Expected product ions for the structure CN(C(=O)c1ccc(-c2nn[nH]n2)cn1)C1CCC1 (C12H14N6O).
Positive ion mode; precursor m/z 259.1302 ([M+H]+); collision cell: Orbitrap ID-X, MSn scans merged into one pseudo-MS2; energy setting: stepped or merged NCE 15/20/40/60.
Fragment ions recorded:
55.0541,0.66 C4H7+ | 63.0228,0.44 C5H3+ | 82.0286,0.10 C4H4NO+ | 121.0395,0.16 | 136.0504,0.34 | 144.0556,0.15 | 159.0664,0.27 | 164.0454,0.43 | 177.0771,0.84 | 205.0833,0.29 C8H9N6O+ | 231.1242,1.00 | 259.1301,0.36 C12H15N6O+
